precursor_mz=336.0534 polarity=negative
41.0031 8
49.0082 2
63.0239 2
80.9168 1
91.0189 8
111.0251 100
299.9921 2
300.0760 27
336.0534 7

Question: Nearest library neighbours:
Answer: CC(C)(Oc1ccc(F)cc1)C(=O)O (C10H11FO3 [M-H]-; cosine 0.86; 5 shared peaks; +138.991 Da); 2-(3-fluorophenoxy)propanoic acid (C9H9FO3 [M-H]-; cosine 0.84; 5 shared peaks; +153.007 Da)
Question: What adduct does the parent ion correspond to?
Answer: [M+Cl]-
Question: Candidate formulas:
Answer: C13H11F4N3O (+0.6 ppm), C10H15N5O4S (-1.6 ppm), C10H21ClNO5P (-2.0 ppm), C11H16FN5S2 (+2.9 ppm), C11H16N3O5P (+4.1 ppm); 25 CHNOPSFCl formulas within 5 ppm
Question: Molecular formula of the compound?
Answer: C13H11F4N3O
Question: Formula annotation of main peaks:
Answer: 300.0760 C13H10F4N3O-, 111.0251 C6H4FO-, 91.0189 C6H3O-, 41.0031 C2HO-
Question: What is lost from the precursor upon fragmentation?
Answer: ClH (hydrogen chloride) to 300.0760
Question: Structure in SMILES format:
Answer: Fc1ccc(OCCNc2cc(C(F)(F)F)ncn2)cc1
Question: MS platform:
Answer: Orbitrap ID-X, MSn scans merged into one pseudo-MS2
Question: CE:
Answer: NCE 15/20/40/60 merged
